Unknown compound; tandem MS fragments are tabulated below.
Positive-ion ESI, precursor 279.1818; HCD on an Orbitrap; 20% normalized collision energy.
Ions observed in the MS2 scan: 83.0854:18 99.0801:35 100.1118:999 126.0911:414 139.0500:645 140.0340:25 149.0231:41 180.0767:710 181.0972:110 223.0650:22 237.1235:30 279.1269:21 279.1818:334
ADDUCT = [M+H]+
NEUTRAL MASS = 278.1743
FORMULA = C14H22N4O2
GROUPS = urea
SMILES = Cc1nnc(C2CC(NC(=O)N3CCCCCC3)C2)o1
